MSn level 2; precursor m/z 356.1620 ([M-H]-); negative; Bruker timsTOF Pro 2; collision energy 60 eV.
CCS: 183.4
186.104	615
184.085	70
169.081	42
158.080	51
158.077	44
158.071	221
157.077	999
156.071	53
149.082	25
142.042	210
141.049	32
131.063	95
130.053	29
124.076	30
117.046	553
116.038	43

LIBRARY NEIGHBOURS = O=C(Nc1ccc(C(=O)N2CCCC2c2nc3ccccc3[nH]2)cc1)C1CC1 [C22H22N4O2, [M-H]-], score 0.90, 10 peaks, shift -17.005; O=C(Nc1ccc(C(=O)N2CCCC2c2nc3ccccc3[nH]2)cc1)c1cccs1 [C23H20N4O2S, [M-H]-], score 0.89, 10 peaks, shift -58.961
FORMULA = C19H23N3O4
PRECURSOR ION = C19H22N3O4-
SMILES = O=C(O)CCC1CC(C(=O)N2CCCC2c2nc3ccccc3[nH]2)CO1
